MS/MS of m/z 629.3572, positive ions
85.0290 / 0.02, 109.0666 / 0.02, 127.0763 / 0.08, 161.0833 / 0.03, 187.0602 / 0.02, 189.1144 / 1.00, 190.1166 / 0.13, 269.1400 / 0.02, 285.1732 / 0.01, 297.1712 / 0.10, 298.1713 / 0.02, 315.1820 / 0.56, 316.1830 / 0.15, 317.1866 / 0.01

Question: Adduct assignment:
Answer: [2M+H]+
Question: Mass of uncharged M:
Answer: 314.1743
Question: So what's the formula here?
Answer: C17H22N4O2
Question: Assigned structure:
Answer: CCn1cnnc1-c1cccc(NC(=O)CCC2CCCO2)c1
Question: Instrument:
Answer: Bruker timsTOF Pro 2
Question: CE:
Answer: 60 eV
Question: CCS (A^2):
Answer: 248.7
